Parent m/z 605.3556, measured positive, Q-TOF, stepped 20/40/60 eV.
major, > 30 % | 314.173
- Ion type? [2M+Na]+
- Assigned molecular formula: C17H25NO3
- Main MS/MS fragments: 314.173 C17H25NNaO3+
